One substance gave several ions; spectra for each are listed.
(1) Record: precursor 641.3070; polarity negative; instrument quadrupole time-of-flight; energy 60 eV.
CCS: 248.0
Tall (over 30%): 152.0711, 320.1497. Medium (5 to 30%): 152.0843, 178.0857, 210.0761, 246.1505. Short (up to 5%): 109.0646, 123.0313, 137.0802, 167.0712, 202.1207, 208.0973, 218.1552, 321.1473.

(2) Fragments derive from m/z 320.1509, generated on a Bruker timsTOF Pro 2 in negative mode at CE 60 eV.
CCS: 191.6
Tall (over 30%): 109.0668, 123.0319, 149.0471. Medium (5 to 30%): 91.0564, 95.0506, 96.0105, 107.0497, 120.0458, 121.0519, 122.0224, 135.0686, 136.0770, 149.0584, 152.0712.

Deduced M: 321.1571 from 641.3070 as [2M-H]-, 321.1582 from 320.1509 as [M-H]-.
formula	C17H23NO5
fragments	from the [M-H]- precursor, 152.0712 C8H10NO2-, 136.0770 C8H10NO-, 109.0668 C7H9O-, 107.0497 C7H7O-, 91.0564 C7H7-
smiles	CCCc1occc1C(=O)NC1CCOC2(C1)CC(C(=O)O)C2
